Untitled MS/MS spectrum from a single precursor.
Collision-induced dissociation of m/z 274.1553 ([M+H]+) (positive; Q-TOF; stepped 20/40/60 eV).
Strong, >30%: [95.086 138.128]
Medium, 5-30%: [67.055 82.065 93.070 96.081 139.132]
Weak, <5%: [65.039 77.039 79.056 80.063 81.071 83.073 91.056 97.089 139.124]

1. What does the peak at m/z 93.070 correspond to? C7H9+
2. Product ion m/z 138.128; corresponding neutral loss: C6H4N2O2
3. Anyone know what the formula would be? C15H19N3O2
4. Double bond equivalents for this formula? 8
5. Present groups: tertiary amine; furan
6. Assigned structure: CN(Cc1nc(-c2ccoc2)no1)C(C1CC1)C1CC1
